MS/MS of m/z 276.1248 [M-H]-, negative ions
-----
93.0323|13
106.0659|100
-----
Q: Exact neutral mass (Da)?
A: 277.1314
Q: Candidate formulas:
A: C15H19NO4 (+2.4 ppm), C10H20ClN5O2 (+5.5 ppm), C12H23NO4S (-9.8 ppm); 16 CHNOPSFCl formulas within 10 ppm
Q: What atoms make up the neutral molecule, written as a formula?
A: C15H19NO4
Q: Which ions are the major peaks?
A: 106.0659 C7H8N-
Q: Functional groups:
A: carboxylic acid; amide; methoxy; benzene ring
Q: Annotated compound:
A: 4-[2-(1-methoxycyclobutyl)acetamido]-2-methylbenzoic acid
Q: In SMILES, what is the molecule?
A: COC1(CC(=O)Nc2ccc(C(=O)O)c(C)c2)CCC1
Q: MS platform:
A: Bruker timsTOF Pro 2
Q: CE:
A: 60 eV
Q: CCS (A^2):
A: 173.3
